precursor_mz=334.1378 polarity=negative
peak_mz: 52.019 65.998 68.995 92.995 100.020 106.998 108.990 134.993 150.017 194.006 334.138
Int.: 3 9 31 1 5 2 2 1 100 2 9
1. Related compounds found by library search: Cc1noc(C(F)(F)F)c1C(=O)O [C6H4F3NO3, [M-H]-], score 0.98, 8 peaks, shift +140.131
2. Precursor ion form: [M-H]-
3. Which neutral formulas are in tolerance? C18H23FNO2P (+0.1 ppm), C8H21F3N7O2P (+1.3 ppm), C14H20F3N3O3 (-1.8 ppm), C22H22ClN (+3.0 ppm); 20 CHNOPSFCl formulas within 5 ppm
4. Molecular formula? C14H20F3N3O3
5. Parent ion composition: C14H19F3N3O3-
6. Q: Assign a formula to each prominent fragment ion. 68.995 CF3-
7. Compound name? 3-methyl-N-[2-methyl-2-(morpholin-4-yl)propyl]-5-(trifluoromethyl)-1,2-oxazole-4-carboxamide
8. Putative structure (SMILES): Cc1noc(C(F)(F)F)c1C(=O)NCC(C)(C)N1CCOCC1
9. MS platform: Orbitrap ID-X
10. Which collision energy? stepped or merged NCE 20/30/60
